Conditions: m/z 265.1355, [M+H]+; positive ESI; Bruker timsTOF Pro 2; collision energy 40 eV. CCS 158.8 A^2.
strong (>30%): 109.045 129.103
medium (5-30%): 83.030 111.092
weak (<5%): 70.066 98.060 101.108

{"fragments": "129.103 C6H13N2O+; 111.092 C6H11N2+; 109.045 C7H6F+; 101.108 C5H13N2+; 70.066 C4H8N+", "diagnostic_ions": "109.045 = fluorobenzyl, 70.066 = pyrrolinium (proline/pyrrolidine immonium)", "formula": "C14H17FN2O2", "groups": "amide; lactam; benzene ring; aryl fluoride", "smiles": "CN1CCC(N(C)C(=O)Cc2cccc(F)c2)C1=O"}
